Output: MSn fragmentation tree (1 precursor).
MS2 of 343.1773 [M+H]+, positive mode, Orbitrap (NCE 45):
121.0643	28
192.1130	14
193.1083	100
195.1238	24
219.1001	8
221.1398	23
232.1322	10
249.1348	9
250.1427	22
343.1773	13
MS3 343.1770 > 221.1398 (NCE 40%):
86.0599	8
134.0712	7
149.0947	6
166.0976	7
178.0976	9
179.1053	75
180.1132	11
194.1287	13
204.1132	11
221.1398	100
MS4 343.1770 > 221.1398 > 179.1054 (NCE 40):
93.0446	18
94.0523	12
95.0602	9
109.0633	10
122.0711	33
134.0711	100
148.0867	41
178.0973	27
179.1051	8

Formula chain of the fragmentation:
C18H23N4O3+ -(C7H6O2)-> C11H17N4O+ -(C2H4N)-> C9H13N3O+
{"formula": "C18H22N4O3", "smiles": "CC(Oc1ccccc1)C(=O)NCc1nccc(N2CCOCC2)n1"}
